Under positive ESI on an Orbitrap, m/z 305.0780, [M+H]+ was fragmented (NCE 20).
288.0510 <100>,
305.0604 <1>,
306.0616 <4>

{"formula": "C15H16N2OS2", "precursor_ion": "C15H17N2OS2+", "fragments": "288.0510 C15H14NOS2+", "smiles": "Cc1ccc(C=Nc2sc3c(c2C(N)=O)CCCC3)s1"}
